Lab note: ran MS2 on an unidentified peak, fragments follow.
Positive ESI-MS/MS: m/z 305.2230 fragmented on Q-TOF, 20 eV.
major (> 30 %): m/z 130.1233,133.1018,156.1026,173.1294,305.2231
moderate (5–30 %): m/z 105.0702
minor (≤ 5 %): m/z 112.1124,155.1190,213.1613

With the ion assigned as [M+H]+, the free molecule has mass 305.2230 - 1.0073 = 304.2157.
9 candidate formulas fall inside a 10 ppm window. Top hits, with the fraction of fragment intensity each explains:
C15H29FN2O3 -1.6 ppm, 67%
C18H28N2O2 +2.1 ppm, 100%
C15H32N2O2S -9.0 ppm, 67%
C18H28N2O2 (+2.1 ppm, RDBE 6) gives the best fit to the product ions.
Product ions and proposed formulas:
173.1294 C8H17N2O2+, loss of C10H12
156.1026 C8H14NO2+, loss of C10H15N
133.1018 C10H13+, loss of C8H16N2O2
130.1233 C7H16NO+, loss of C11H13NO
105.0702 C8H9+, loss of C10H20N2O2
Substructure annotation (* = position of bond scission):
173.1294 *NC(=O)N1CCC(C)(CO)CC1
156.1026 *C(=O)N1CCC(C)(CO)CC1
133.1018 *C(CC)c1ccc(C)cc1
130.1233 *N1CCC(C)(CO)CC1
The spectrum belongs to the C18H28N2O2 compound CCC(NC(=O)N1CCC(C)(CO)CC1)c1ccc(C)cc1.
